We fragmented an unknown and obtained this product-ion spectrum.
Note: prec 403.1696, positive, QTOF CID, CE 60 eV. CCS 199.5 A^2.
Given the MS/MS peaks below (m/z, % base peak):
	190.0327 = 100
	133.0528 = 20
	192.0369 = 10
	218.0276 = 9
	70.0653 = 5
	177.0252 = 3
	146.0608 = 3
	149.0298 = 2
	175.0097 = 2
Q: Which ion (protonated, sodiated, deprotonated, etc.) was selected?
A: [M+H]+
Q: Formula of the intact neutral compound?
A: C21H26N2O4S
Q: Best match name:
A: 3-{1-[2-(4-methoxyphenyl)-1,3-thiazole-5-carbonyl]pyrrolidin-2-yl}-4-methyloxan-4-ol
Q: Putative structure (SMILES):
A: COc1ccc(-c2ncc(C(=O)N3CCCC3C3COCCC3(C)O)s2)cc1
